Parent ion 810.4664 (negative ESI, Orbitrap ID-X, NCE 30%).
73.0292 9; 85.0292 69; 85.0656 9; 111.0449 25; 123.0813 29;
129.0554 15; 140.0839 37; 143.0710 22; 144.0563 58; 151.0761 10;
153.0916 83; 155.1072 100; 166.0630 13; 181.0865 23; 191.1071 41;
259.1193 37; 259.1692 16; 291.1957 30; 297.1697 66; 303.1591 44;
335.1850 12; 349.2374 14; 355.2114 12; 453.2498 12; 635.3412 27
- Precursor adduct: [M-H]-
- What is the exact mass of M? 811.4731
- Formula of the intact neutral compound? C43H65N5O10
- How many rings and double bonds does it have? 14
- Resolved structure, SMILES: CCC1OC(=O)C(C)C(=O)C(C)C(OC2OC(C)CC(N(C)C)C2O)C(C)(OC)CC(C)C(=O)C(C)C2N(CCCCn3cnc(-c4cccnc4)c3)C(=O)OC12C
- What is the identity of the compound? Telithromycin
